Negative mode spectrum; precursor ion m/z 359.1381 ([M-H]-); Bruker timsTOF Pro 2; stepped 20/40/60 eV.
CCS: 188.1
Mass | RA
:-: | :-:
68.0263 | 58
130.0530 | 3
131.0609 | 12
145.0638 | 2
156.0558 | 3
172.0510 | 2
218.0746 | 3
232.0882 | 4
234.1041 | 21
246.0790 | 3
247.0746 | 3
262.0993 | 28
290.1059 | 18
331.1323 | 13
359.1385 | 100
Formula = C18H16N8O
Smiles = O=C(Nc1cccc(-n2nnnc2C)c1)c1ccccc1Cn1cncn1
